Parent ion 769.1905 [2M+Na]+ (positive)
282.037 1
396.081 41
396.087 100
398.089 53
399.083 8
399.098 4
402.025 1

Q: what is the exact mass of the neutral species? 373.0993. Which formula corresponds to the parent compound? C19H17ClFN3O2. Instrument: Bruker timsTOF Pro 2. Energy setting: 20 eV. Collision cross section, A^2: 268.8.
